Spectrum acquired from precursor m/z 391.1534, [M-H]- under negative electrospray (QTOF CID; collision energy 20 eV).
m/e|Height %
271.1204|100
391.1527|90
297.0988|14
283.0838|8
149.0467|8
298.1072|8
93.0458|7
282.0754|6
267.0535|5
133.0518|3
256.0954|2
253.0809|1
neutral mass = 392.1597
precursor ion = C20H19N6O3-
fragments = 298.1072 C18H12N5-; 297.0988 C15H13N4O3-; 283.0838 C14H11N4O3-; 271.1204 C14H15N4O2-; 149.0467 C6H5N4O-; 133.0518 C6H5N4-; 93.0458 C5H5N2-
formula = C20H20N6O3
rdbe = 14
groups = amide, methoxy, aniline nitrogen, benzene ring, pyridine
smiles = COc1ccc(C2C(C(=O)Nc3ccccn3)=C(C)Nc3ncnn32)cc1OC
